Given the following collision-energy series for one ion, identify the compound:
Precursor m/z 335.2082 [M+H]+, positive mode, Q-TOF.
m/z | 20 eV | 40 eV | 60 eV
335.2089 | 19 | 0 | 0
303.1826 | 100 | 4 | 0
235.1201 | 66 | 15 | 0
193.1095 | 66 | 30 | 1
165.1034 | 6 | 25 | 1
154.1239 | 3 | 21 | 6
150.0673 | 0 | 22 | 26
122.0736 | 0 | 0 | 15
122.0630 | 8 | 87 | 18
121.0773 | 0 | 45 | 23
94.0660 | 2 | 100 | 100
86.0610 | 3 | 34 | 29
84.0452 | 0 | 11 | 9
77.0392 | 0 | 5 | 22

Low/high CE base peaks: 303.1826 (C16H23N4O2+) / 94.0660 (C6H8N+).
Suggest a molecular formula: C17H26N4O3. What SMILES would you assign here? c12nn[nH]c1CCCC2C(=O)N1CCOCC1C1CCCC1OC.
